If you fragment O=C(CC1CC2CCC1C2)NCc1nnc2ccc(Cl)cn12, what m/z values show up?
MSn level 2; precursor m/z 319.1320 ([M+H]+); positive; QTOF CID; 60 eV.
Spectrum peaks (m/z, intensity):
m=67.0543 h=5 "C5H7+"
m=72.9841 h=4
m=76.0181 h=2
m=79.0545 h=3 "C6H7+"
m=81.0704 h=7 "C6H9+"
m=92.0371 h=16
m=95.0861 h=34 "C7H11+"
m=99.9955 h=39
m=102.0341 h=3
m=109.1018 h=31 "C8H13+"
m=111.9953 h=39
m=127.0061 h=69
m=129.0217 h=18
m=154.0176 h=100 "C6H5ClN3+"
m=166.0177 h=39 "C7H5ClN3+"
CCS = 178.7
